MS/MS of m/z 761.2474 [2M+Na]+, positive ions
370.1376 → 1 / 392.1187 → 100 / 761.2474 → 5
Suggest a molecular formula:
C20H17F2N3O2
Instrument:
Bruker timsTOF Pro 2
Which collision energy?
20 eV
Collision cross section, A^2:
279.4
